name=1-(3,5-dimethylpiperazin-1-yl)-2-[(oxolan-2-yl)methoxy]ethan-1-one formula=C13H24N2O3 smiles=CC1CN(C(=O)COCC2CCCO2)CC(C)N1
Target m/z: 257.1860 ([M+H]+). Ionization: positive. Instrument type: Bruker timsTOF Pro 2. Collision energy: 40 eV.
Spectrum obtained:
Dominant [above 30% of base peak] at m/z 67.0550 [C5H7+]	84.0811 [C5H10N+]	85.0652 [C5H9O+]	98.0968 [C6H12N+]	112.0997 [C6H12N2+]	113.1078 [C6H13N2+]	115.1237 [C6H15N2+]	116.0714 [C5H10NO2+]	156.1022 [C8H14NO2+]	173.1292 [C8H17N2O2+].
Intermediate [5-30%] at m/z 70.0644 [C4H8N+]	127.1245 [C7H15N2+].
